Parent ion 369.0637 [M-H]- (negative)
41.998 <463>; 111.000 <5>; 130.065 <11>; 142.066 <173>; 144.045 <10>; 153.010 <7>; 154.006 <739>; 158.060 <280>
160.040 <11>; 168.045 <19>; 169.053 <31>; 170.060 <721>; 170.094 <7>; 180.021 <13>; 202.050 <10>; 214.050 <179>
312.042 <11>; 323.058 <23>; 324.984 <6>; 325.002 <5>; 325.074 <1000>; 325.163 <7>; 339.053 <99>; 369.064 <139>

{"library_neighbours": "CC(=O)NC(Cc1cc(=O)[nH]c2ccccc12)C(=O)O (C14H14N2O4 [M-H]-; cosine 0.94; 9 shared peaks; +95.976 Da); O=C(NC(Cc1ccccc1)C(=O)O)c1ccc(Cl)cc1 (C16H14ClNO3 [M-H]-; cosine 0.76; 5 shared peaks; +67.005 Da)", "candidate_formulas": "C14H24Cl2N2OS2 (+0.7 ppm), C20H16ClFN2S (+0.8 ppm), C13H7F5N8 (-1.1 ppm), C19H15ClN2O4 (-2.9 ppm), C10H22ClF2N2O4PS (+4.1 ppm); 82 CHNOPSFCl formulas within 5 ppm", "formula": "C19H15ClN2O4", "fragments": "325.074 C18H14ClN2O2-; 170.060 C11H8NO-; 154.006 C7H5ClNO-", "diagnostic_ions": "41.998 = cyanate", "rdbe": "13", "smiles": "O=C(NC(Cc1cc(=O)[nH]c2ccccc12)C(=O)O)c1ccc(Cl)cc1", "name": "rebamipide", "instrument": "Orbitrap ID-X", "collision_energy": "stepped or merged NCE 15/20/60"}
